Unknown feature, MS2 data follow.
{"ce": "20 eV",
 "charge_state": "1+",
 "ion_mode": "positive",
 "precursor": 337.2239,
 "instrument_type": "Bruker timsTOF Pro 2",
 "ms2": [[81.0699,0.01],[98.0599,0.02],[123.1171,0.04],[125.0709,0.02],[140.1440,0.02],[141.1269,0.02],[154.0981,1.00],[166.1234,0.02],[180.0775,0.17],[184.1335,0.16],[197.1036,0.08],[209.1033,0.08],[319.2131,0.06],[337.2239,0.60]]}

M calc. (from [M+H]+): 337.2239 - 1.0073 = 336.2166 Da
Note: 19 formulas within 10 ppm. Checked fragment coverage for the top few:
C10H28N10OS -0.6 ppm, 100%
C17H28N4O3 +1.4 ppm, 100%
C15H27F3N4O +8.7 ppm, 100%
C13H24N10O +9.4 ppm, 100%
C17H28N4O3 and C13H24N10O explain the fragments about equally well. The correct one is C17H28N4O3 (+1.4 ppm, RDBE 6).
Product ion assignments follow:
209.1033 C9H13N4O2+, loss of C8H16O
197.1036 C8H13N4O2+, loss of C9H16O
184.1335 C10H18NO2+, loss of C7H11N3O
180.0775 C8H10N3O2+, loss of C9H19NO
154.0981 C7H12N3O+, loss of C10H17NO2
Annotated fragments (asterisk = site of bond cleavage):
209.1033 *CNC(=O)N1CCC(c2nc(C)no2)C1
197.1036 *NC(=O)N1CCC(c2nc(C)no2)C1
184.1335 *C(=O)NCC1CCOC(C(C)C)C1
180.0775 *C(=O)N1CCC(c2nc(C)no2)C1
Verdict: n1c(C)noc1C1CCN(C(=O)NCC2CCOC(C(C)C)C2)C1 (formula C17H28N4O3).
